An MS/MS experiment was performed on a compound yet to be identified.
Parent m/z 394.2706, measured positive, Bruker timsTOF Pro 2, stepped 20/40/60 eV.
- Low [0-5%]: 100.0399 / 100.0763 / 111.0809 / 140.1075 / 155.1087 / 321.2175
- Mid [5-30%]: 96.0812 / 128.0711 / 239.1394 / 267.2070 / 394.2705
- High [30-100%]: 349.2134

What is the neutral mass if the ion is [M+H]+? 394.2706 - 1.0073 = 393.2633 Da.
Elemental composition C21H35N3O4 (+1.4 ppm, RDBE 6), picked from 29 formulas within 10 ppm.
Key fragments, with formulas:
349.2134 C19H29N2O4+, loss of dimethylamine or ethylamine (C2H7N)
267.2070 C15H27N2O2+, loss of C6H9NO2
239.1394 C12H19N2O3+, loss of C9H17NO
140.1075 C8H14NO+, loss of C13H22N2O3
128.0711 C6H10NO2+, loss of C15H26N2O2
111.0809 C7H11O+, loss of C14H25N3O3
96.0812 C6H10N+, loss of C15H26N2O4
Substructures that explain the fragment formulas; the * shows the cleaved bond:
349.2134 *C(=O)CCC(=O)N1CCC2(CC1)CN(C(=O)C1CC1CCC)CCO2
267.2070 *N1CCC2(CC1)CN(C(=O)C1CC1CCC)CCO2
128.0711 *C(=O)CCC(=O)NCC
111.0809 *C(=O)C1CC1CCC
These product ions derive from CCCC1CC1C(=O)N1CCOC2(CCN(C(=O)CCC(=O)NCC)CC2)C1, molecular formula C21H35N3O4.
